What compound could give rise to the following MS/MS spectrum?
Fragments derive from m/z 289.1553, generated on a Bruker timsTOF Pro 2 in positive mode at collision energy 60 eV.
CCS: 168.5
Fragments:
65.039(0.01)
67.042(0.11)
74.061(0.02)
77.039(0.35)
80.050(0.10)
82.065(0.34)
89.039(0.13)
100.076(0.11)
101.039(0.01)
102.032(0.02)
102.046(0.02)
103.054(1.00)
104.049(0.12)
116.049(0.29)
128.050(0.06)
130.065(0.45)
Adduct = [M+H]+
Formula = C16H20N2O3
Smiles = COC1CC(CO)N(C(=O)CCc2ccc(C#N)cc2)C1
